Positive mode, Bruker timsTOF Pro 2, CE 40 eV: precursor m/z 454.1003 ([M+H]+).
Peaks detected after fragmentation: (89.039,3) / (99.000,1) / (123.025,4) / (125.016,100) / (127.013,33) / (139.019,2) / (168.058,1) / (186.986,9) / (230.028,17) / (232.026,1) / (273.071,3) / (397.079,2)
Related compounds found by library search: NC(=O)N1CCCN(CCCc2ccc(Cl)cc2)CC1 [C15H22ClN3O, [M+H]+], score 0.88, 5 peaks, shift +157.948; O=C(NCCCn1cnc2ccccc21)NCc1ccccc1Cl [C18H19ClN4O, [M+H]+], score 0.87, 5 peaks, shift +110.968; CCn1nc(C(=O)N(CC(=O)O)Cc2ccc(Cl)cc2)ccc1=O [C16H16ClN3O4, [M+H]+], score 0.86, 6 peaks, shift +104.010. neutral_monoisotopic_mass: 453.0925. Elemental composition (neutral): C20H21ClFN3O4S. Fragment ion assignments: 230.028 C9H9FNO3S+, 186.986 C7H4FO3S+, 125.016 C7H6Cl+, 123.025 C7H4FO+. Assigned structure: CCNS(=O)(=O)c1ccc(F)c(C(=O)N2CCN(Cc3cccc(Cl)c3)C(=O)C2)c1.
